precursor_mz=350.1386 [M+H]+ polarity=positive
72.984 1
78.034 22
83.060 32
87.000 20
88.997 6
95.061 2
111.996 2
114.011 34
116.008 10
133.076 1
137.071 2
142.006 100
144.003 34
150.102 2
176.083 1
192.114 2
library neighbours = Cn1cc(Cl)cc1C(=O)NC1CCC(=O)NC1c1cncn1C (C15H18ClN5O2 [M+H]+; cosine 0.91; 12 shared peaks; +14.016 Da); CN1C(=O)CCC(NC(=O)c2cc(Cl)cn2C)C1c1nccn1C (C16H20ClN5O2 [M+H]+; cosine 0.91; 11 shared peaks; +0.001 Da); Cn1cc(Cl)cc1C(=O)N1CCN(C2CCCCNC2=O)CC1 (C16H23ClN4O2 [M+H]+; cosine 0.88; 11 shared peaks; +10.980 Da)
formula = C16H20ClN5O2
fragments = 142.006 C6H5ClNO+; 114.011 C5H5ClN+; 83.060 C4H7N2+
smiles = CN1C(=O)CCC(NC(=O)c2cc(Cl)cn2C)C1c1cncn1C
instrument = Bruker timsTOF Pro 2
collision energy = 60 eV
ccs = 187.4
